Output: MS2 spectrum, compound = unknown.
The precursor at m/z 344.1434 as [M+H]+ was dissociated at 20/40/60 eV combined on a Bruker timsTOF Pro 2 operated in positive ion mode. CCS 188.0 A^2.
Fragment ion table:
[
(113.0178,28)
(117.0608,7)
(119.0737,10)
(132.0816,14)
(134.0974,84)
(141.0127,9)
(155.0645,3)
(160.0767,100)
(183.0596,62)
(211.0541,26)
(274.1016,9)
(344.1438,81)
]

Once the [M+H]+ adduct is accounted for, M = 344.1434 - 1.0073 = 343.1361 Da.
Formula: C18H21N3O2S, +2.0 ppm, RDBE 10 (one of 60 candidates at 10 ppm).
Explained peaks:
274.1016 C14H16N3OS+, loss of C4H6O
183.0596 C8H11N2OS+, loss of C10H11NO
160.0767 C10H10NO+, loss of C8H12N2OS
134.0974 C9H12N+, loss of C9H10N2O2S
132.0816 C9H10N+, loss of C9H12N2O2S
119.0737 C8H9N+, loss of C10H13N2O2S
113.0178 C4H5N2S+, loss of C14H17NO2
Here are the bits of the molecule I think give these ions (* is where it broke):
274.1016 *Nc1nc(CC(=O)N2CCc3cccc(C)c32)cs1
183.0596 *Cc1csc(NC(=O)C(C)C)n1
160.0767 *C(=O)N1CCc2cccc(C)c21
134.0974 *N1CCc2cccc(C)c21
It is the C18H21N3O2S compound drawn as Cc1cccc2c1N(C(=O)Cc1csc(NC(=O)C(C)C)n1)CC2.
